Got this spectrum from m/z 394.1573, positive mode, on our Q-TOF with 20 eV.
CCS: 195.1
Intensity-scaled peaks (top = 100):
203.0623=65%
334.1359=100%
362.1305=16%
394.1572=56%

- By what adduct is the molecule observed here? [M+H]+
- Determine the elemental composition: C22H20FN3O3
- Connectivity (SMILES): COC(=O)C1Cc2ccccc2CN1C(=O)c1cc(C)n(-c2cccc(F)c2)n1
